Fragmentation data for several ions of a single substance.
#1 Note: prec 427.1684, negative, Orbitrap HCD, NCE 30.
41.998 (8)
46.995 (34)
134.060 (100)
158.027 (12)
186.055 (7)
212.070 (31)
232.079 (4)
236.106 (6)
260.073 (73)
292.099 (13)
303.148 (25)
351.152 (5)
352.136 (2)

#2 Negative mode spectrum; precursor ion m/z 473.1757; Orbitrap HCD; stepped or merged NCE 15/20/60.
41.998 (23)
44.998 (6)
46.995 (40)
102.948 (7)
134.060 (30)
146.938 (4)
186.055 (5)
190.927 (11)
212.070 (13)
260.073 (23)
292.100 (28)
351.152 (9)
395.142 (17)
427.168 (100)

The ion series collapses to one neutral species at 428.1757 from 427.1684 as [M-H]-; 428.1775 from 473.1757 as [M+HCOO]-.
Question: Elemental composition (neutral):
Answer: C23H28N2O4S
Question: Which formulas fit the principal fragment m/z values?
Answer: from the [M-H]- precursor, 303.148 C20H19N2O-, 212.070 C13H10NO2-, 158.027 C6H8NO2S-, 134.060 C8H8NO-, 46.995 CH3S-
Question: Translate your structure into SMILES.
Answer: COC(=O)C(CCSC)NC(=O)C(Cc1ccccc1)NC(=O)c1ccc(C)cc1
